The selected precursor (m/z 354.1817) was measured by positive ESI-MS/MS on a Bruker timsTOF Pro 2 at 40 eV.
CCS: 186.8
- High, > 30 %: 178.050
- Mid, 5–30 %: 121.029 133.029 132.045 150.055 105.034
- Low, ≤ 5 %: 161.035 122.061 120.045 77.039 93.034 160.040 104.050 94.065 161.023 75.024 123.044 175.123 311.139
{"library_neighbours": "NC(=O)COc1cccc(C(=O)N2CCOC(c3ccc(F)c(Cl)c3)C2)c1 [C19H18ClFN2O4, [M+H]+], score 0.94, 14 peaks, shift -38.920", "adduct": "[M+H]+", "formula": "C20H23N3O3", "groups": "amide; aniline nitrogen; benzene ring; piperazine", "smiles": "Cc1cccc(N2CCN(C(=O)c3cccc(OCC(N)=O)c3)CC2)c1", "name": "2-{3-[4-(3-methylphenyl)piperazine-1-carbonyl]phenoxy}acetamide"}
